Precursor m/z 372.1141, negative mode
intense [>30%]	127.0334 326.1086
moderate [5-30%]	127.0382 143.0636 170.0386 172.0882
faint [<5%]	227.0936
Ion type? [M+HCOO]-. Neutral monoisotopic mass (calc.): 327.1154. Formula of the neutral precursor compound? C16H17N5OS. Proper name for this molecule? 3-[(4-methyl-1,3-thiazol-5-yl)methyl]-1-[(1-phenyl-1H-pyrazol-4-yl)methyl]urea. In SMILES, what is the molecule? Cc1ncsc1CNC(=O)NCc1cnn(-c2ccccc2)c1. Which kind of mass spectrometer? Bruker timsTOF Pro 2. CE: stepped 20/40/60 eV. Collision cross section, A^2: 190.9.
